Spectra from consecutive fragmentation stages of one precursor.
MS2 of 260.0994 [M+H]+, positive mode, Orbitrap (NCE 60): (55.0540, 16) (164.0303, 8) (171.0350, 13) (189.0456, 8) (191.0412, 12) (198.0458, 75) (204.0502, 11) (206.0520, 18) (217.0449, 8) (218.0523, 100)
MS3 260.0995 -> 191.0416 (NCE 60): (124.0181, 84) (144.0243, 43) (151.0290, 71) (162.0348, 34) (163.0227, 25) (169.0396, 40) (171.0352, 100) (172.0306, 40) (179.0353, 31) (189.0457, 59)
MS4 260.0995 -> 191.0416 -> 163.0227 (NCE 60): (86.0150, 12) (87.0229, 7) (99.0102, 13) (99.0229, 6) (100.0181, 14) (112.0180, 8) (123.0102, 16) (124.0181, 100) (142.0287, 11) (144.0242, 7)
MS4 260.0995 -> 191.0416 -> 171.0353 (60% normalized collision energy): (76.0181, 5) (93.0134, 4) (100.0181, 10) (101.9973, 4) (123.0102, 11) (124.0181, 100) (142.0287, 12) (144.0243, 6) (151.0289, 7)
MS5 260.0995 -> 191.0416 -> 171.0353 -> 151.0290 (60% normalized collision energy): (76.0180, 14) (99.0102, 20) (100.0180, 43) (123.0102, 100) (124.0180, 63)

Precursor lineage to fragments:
C14H12F2N3+ -(C4H7N)-> C10H5F2N2+ -(CH2N)-> C9H3F2N+
C14H12F2N3+ -(C4H7N)-> C10H5F2N2+ -(FH)-> C10H4FN2+ -(FH)-> C10H3N2+
Question: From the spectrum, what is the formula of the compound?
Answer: C14H11F2N3
Question: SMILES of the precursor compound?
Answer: N#Cc1cnc2c(F)cc(F)cc2c1N1CCCC1
